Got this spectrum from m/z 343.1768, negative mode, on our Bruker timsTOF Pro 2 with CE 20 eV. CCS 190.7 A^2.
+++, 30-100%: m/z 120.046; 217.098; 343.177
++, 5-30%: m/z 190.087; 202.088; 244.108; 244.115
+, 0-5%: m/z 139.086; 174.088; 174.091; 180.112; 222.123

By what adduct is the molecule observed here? [M-H]-. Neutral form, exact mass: 344.1848. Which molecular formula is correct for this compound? C18H24N4O3. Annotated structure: n1c(C(C)(C)NC(C)=O)noc1C(NC(=O)c1ccccc1)C(C)C. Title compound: N-{1-[3-(2-acetamidopropan-2-yl)-1,2,4-oxadiazol-5-yl]-2-methylpropyl}benzamide.
